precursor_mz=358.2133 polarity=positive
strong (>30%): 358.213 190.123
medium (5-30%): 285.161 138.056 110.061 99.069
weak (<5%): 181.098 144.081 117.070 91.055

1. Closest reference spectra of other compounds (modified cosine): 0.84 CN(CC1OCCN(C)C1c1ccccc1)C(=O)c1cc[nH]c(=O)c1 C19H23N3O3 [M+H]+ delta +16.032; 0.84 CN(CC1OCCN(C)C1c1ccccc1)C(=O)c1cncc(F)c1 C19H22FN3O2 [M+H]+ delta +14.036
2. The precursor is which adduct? [M+H]+
3. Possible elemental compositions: C14H33Cl2N5O (-0.5 ppm), C20H27N3O3 (+2.2 ppm), C17H31N3O3S (-7.2 ppm), C17H29ClFN5 (-9.9 ppm); 41 CHNOPSFCl formulas within 10 ppm
4. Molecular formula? C20H27N3O3
5. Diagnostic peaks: 91.055 = benzyl/tropylium
6. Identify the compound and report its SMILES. Cc1noc(C)c1CC(=O)N(C)CC1OCCN(C)C1c1ccccc1
7. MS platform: Bruker timsTOF Pro 2
8. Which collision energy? 20/40/60 eV combined
9. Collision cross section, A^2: 178.7
